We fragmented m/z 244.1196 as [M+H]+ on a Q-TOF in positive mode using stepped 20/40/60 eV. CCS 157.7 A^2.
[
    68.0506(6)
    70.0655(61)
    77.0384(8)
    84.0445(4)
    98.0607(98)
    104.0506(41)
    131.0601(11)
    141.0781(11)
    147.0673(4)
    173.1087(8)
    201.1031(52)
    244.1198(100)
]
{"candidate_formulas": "C12H13N5O (+1.3 ppm), C7H13F4N5 (+6.6 ppm), C9H19F2NO2S (+7.7 ppm); 10 CHNOPSFCl formulas within 10 ppm", "formula": "C12H13N5O", "diagnostic_ions": "77.0384 = phenyl", "rdbe": "9", "smiles": "c1ccc(-c2nnn(CC(=O)NC3CC3)n2)cc1", "name": "N-cyclopropyl-2-(5-phenyl-2H-1,2,3,4-tetrazol-2-yl)acetamide"}
